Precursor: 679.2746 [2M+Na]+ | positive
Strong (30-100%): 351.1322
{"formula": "C18H20N2O4", "instrument": "Bruker timsTOF Pro 2", "collision_energy": "40 eV", "ccs": "252.2"}
